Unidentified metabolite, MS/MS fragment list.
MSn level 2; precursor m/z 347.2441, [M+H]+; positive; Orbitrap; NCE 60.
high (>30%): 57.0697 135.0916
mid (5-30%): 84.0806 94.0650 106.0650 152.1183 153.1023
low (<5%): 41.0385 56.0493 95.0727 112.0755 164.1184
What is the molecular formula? C19H30N4O2
Which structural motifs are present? amide; pyridine; piperidine
Propose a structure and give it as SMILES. CN(C)c1cccc(CNC(=O)C2CCCN(C(=O)C(C)(C)C)C2)n1
Proper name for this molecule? N-{[6-(dimethylamino)pyridin-2-yl]methyl}-1-(2,2-dimethylpropanoyl)piperidine-3-carboxamide
